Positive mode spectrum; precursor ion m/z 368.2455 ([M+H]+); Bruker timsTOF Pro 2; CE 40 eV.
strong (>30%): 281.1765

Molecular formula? C21H29N5O
Formula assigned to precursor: C21H30N5O+
Structure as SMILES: C1CN(C(CNc2cc(N3CCCCC3)ncn2)c2ccccc2)CCO1
